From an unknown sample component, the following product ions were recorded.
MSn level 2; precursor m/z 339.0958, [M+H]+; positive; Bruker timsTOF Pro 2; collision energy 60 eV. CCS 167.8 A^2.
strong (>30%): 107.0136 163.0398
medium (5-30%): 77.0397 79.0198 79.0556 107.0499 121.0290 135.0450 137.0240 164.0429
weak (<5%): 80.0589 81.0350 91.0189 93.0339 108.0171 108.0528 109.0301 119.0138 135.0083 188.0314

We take [M+H]+, so the intact neutral weighs 339.0958 - 1.0073 = 338.0885 Da.
Of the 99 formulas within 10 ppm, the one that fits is C16H13F3N2O3 (+2.1 ppm, RDBE 10).
Proposed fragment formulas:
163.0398 C9H7O3+, loss of C7H7F3N2
137.0240 C7H5O3+, loss of C9H9F3N2
Assign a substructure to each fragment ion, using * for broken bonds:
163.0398 *C(=O)c1cccc2c1OCCO2
Candidate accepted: O=C(c1cccc2c1OCCO2)N(CC(F)(F)F)c1ccccn1, C16H13F3N2O3.
